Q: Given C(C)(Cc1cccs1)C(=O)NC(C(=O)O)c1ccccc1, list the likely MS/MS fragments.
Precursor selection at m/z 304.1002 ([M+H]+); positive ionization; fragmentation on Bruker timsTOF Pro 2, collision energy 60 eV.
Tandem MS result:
77.0392 ... 6 = C6H5+, 79.0542 ... 19 = C6H7+, 91.0541 ... 5 = C7H7+, 97.0110 ... 100 = C5H5S+, 99.0068 ... 7, 106.0657 ... 8 = C7H8N+, 107.0500 ... 4 = C7H7O+, 125.0421 ... 4 = C7H9S+
